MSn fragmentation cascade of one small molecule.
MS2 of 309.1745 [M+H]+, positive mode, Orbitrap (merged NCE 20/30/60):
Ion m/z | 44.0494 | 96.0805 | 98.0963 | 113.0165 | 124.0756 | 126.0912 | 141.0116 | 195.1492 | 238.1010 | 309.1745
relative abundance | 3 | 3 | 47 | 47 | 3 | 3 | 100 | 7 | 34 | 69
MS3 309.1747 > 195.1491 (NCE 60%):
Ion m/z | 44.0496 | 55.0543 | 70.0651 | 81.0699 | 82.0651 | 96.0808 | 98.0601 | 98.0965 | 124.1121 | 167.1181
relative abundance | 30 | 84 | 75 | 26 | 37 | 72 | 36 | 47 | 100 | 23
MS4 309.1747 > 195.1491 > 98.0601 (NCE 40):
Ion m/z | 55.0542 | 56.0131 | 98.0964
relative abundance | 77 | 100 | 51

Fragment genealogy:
C15H25N4OS+ -(C4H6N2S)-> C11H19N2O+ -(C6H11N)-> C5H8NO+
FORMULA	C15H24N4OS
SMILES	CNc1ncc(C(=O)N2CCCC(N3CCCC3)CC2)s1
